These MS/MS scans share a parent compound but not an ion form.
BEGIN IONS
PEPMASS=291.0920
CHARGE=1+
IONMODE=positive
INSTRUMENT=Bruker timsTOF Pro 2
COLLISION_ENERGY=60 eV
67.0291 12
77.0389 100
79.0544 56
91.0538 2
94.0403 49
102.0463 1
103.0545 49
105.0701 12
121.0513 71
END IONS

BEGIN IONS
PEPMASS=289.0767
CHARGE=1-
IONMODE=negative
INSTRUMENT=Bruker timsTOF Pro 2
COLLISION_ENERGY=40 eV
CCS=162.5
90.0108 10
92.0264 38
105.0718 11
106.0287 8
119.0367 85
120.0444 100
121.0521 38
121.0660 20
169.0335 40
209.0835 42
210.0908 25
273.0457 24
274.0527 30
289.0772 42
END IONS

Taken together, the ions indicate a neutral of 290.0847 from 291.0920 as [M+H]+; 290.0840 from 289.0767 as [M-H]-.
{"formula": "C13H14N4O2S", "fragments": "from the [M+H]+ precursor, 121.0513 C5H5N4+, 103.0545 C8H7+, 94.0403 C4H4N3+, 79.0544 C6H7+, 77.0389 C6H5+", "smiles": "CCc1cccc(S(=O)(=O)Nc2c(C#N)cnn2C)c1", "name": "N-(4-cyano-1-methyl-1H-pyrazol-5-yl)-3-ethylbenzene-1-sulfonamide"}
